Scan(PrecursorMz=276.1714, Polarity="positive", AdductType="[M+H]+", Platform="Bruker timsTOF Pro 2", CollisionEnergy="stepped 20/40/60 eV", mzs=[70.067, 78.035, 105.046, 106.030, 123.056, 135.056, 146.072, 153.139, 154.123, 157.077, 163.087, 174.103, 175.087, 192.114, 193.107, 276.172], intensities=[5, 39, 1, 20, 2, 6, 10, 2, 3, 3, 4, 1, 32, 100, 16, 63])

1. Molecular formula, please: C15H21N3O2
2. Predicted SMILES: CCCCC(=O)NC1CCN(C(=O)c2ccccn2)C1
